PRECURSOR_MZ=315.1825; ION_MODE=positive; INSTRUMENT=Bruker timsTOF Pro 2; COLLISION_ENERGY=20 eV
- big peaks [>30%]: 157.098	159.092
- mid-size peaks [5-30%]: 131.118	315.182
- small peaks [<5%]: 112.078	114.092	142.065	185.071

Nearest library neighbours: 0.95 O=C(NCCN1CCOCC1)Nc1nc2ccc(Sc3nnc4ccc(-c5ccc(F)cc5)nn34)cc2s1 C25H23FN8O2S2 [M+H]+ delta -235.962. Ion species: [M+H]+. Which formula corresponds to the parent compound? C17H22N4O2. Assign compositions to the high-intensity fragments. 185.071 C11H9N2O+, 159.092 C10H11N2+, 157.098 C7H13N2O2+, 142.065 C10H8N+, 131.118 C6H15N2O+. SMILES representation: C(=O)(NCc1ccc2ncccc2c1)NCC1CN(C)CCO1.
